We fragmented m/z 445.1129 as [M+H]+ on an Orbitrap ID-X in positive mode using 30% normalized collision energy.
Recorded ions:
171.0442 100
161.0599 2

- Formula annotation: C23H19ClF2N2O3
- Identify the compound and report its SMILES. c1(Cl)ccc(NC(=O)C2CN(C(=O)c3cccc(-c4ccco4)c3)CC(F)(F)C2)cc1
